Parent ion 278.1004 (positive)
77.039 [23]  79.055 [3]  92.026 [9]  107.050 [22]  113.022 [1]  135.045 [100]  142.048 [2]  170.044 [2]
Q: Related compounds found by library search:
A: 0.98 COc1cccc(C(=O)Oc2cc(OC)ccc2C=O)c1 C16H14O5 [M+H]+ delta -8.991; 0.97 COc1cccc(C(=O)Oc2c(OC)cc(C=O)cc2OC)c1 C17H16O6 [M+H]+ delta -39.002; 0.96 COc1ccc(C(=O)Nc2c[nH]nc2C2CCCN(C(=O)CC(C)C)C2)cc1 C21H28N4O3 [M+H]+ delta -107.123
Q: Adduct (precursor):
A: [M+H]+
Q: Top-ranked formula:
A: C12H14F3NO3
Q: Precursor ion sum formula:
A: C12H15F3NO3+
Q: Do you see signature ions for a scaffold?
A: 77.039 = phenyl
Q: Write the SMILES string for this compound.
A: COc1ccc(C(=O)N(C)CC(O)C(F)(F)F)cc1
Q: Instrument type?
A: Bruker timsTOF Pro 2
Q: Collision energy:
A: 40 eV
Q: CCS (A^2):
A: 154.1
